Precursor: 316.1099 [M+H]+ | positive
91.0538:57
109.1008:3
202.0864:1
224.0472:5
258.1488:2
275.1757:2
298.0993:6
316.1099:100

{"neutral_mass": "315.1026", "candidate_formulas": "C18H18ClNO2 (+0.1 ppm), C17H18NO3P (+0.6 ppm), C14H19FNO4P (-3.0 ppm), C13H18ClF4NO (+4.2 ppm); 24 CHNOPSFCl formulas within 5 ppm", "formula": "C18H18ClNO2", "diagnostic_ions": "91.0538 = benzyl/tropylium", "smiles": "O=C(O)C1CN(Cc2ccccc2)CC1c1ccc(Cl)cc1", "name": "Trans-1-benzyl-4-(4-chlorophenyl)pyrrolidine-3-carboxylic acid", "instrument": "Orbitrap ID-X", "collision_energy": "NCE 20"}
